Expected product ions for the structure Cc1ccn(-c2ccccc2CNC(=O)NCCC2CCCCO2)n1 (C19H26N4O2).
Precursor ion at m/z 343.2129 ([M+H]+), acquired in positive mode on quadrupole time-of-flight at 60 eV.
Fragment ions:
103.0548:28 127.0548:24 130.0659:74 144.0816:100 154.0658:50 156.0690:66 171.0924:88
CCS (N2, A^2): 183.1
